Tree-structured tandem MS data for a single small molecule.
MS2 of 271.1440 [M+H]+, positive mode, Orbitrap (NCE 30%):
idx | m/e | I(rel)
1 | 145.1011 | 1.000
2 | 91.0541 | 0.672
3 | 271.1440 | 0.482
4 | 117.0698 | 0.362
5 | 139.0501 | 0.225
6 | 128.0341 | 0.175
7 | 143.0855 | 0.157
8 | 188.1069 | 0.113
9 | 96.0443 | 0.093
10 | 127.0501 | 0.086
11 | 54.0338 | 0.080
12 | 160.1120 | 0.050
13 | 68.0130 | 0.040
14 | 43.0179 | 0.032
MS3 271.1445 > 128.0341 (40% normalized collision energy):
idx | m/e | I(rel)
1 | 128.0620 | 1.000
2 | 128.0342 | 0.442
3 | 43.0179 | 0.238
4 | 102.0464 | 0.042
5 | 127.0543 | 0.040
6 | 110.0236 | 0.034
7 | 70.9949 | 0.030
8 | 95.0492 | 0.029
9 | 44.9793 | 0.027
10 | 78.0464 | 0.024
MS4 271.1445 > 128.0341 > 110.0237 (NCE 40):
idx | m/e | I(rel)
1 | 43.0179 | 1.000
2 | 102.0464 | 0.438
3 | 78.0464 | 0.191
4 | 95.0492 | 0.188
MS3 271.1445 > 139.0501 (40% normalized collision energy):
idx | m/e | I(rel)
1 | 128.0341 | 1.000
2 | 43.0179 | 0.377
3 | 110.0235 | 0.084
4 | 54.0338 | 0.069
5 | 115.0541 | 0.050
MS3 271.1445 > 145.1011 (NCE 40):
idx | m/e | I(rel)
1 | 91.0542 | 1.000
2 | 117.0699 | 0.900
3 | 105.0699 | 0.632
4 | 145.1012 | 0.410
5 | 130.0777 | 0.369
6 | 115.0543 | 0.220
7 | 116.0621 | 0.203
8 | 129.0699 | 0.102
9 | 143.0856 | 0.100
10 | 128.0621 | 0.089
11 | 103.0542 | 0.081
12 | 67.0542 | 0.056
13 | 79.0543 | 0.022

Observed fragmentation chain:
C16H19N2O2+ -(C10H12)-> C6H7N2O2+
C16H19N2O2+ -(C5H6N2O2)-> C11H13+
Q: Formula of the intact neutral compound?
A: C16H18N2O2
Q: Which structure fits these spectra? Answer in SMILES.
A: Cc1cc(C(=O)N2CCC(Cc3ccccc3)C2)no1
